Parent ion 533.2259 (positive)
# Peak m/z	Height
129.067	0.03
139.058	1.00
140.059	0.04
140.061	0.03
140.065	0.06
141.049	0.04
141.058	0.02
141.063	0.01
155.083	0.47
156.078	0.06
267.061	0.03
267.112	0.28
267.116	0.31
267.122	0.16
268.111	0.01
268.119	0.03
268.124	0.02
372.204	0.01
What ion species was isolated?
[2M+H]+
Deduce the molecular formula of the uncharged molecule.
C13H18N2O2S
Give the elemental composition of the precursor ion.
C26H37N4O4S2+
Please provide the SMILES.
c1(C(C)NC(=O)C2CNC(=O)C2)cc(C)sc1C
Instrument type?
Bruker timsTOF Pro 2
Collision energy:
20 eV
CCS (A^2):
224.1
